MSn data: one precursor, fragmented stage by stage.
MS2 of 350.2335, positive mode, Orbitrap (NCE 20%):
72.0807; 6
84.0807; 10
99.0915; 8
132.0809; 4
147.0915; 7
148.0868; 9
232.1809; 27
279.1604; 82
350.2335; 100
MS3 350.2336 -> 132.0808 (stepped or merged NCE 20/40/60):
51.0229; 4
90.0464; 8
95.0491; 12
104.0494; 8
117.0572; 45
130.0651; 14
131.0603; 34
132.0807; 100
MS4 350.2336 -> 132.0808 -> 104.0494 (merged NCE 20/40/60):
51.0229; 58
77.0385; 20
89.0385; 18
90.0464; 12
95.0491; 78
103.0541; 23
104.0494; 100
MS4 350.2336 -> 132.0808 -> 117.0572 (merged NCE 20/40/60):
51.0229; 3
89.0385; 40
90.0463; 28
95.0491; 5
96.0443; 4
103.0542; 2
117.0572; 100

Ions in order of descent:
C21H28N5+ -(C12H18N4)-> C9H10N+ -(C2H4)-> C7H6N+
C21H28N5+ -(C12H18N4)-> C9H10N+ -(CH3)-> C8H7N+
Which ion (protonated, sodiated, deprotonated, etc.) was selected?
[M+H]+
So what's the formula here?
C21H27N5
Chemical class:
Quinolines and derivatives / Aminoquinolines and derivatives
Tentative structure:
NCCCCN(Cc1nc2ccccc2[nH]1)C1CCCc2cccnc21
